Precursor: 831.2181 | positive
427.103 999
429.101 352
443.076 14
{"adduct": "[2M+Na]+", "formula": "C20H21ClN2O5", "rdbe": "11", "instrument": "Bruker timsTOF Pro 2", "collision_energy": "40 eV", "ccs": "277.1"}
